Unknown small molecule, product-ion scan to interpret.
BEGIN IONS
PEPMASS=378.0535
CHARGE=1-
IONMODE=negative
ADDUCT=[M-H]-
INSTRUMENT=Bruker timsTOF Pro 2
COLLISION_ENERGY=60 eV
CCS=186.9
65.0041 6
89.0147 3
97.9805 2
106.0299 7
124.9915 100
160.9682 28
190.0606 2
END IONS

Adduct [M-H]- -> M = 378.0535 + 1.0073 = 379.0608 Da
158 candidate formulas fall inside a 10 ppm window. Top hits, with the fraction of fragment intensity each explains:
C12H15F5NO5P -0.1 ppm, 100%
C11H12ClF2N7O4 +0.1 ppm, 100%
C16H15Cl2N5O2 +1.3 ppm, 100%
Parsimony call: C16H15Cl2N5O2 (+1.3 ppm, RDBE 11) beats C12H15F5NO5P, which covers the fragments equally but needs more heteroatom kinds.
Explaining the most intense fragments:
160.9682 C5H3Cl2N2-, loss of C11H11N3O2
124.9915 C5H2ClN2-, loss of C11H12ClN3O2
89.0147 C5HN2-, loss of C11H13Cl2N3O2
Annotated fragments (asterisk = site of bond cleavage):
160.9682 *Nc1ncc(Cl)cc1Cl
Solution: N-{2-[(3,5-dichloropyridin-2-yl)amino]ethyl}-3,6-dimethyl-[1,2]oxazolo[5,4-b]pyridine-4-carboxamide (C16H15Cl2N5O2), SMILES Cc1cc(C(=O)NCCNc2ncc(Cl)cc2Cl)c2c(C)noc2n1.
